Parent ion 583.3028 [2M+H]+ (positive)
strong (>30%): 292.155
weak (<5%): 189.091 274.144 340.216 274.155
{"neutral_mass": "291.1471", "formula": "C16H21NO4", "smiles": "c1(C2CCOCC2)ccc(C(=O)NC(C)CC(=O)O)cc1", "instrument": "Bruker timsTOF Pro 2", "collision_energy": "20 eV", "ccs": "247.4"}
